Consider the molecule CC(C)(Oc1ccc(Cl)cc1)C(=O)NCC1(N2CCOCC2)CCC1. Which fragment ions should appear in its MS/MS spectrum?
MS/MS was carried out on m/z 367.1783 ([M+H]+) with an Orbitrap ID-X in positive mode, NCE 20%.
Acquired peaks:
	mz=367.1778 intensity=1.00 assignment=C19H28ClN2O3+
	mz=280.1100 intensity=0.05 assignment=C15H19ClNO2+
	mz=240.1833 intensity=0.17 assignment=C13H24N2O2+
	mz=154.1225 intensity=0.02 assignment=C9H16NO+
	mz=153.1147 intensity=0.05 assignment=C9H15NO+
	mz=140.1069 intensity=0.04 assignment=C8H14NO+
